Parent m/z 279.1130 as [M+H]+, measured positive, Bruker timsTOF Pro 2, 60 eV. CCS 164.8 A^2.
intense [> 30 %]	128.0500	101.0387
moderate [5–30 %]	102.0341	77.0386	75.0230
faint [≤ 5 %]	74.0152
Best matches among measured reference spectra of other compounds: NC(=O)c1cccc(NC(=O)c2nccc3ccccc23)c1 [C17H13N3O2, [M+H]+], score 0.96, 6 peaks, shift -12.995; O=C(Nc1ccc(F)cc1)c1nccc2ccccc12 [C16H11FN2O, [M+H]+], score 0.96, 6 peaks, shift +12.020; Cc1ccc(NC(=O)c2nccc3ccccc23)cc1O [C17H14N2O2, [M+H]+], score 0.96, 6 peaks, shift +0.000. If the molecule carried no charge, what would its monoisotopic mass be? 278.1055. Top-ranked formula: C17H14N2O2. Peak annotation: 128.0500 C9H6N+; 77.0386 C6H5+; 75.0230 C6H3+. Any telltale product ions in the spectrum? 77.0386 = phenyl. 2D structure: COc1ccc(NC(=O)c2nccc3ccccc23)cc1.
